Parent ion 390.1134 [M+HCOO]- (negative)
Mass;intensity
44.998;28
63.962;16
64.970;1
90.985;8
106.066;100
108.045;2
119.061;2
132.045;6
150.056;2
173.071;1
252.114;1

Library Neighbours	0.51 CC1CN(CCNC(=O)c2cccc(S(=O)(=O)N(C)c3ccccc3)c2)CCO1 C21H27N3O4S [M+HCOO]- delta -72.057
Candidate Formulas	C12H22F2NO6P (-0.2 ppm), C10H25ClN5O2PS (-0.9 ppm), C11H18F3N3O6 (+1.2 ppm), C17H19N3O3S (+1.4 ppm), C13H18F2N5O2P (-4.1 ppm); 35 CHNOPSFCl formulas within 5 ppm
Formula	C17H19N3O3S
Groups	amide, aniline nitrogen, sulfonamide, benzene ring, pyridine
Smiles	Cc1ccc(CC(=O)Nc2cccc(N3CCCS3(=O)=O)c2)cn1
Instrument	Orbitrap ID-X
Collision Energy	NCE 60%
